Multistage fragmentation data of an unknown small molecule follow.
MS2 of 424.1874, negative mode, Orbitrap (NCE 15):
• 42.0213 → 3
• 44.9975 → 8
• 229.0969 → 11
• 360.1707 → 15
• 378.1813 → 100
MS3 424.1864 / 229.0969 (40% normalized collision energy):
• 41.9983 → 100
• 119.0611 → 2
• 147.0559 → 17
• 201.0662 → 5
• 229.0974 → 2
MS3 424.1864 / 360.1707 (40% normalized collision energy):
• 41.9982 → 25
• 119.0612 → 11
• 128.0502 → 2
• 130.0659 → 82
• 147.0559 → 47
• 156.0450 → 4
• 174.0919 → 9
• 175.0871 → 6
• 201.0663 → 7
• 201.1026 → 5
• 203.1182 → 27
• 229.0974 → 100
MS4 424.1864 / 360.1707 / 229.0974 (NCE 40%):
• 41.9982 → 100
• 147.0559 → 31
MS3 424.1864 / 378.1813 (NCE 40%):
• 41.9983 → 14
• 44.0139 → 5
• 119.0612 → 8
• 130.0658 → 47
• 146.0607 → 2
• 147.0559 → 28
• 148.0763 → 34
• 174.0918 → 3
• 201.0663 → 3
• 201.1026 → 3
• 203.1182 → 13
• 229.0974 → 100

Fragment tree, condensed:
C23H26N3O5-, minus C10H13NO3 gives C13H13N2O2-
C23H26N3O5-, minus CH4O3 gives C22H22N3O2-, minus C9H9N gives C13H13N2O2-
C23H26N3O5-, minus CH2O2 gives C22H24N3O3-
Which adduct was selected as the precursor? [M+HCOO]-
Formula: C22H25N3O3
Identify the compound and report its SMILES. O=C(NCc1cccc(NC(=O)C2CCC2)c1)NC1c2ccccc2CC1O
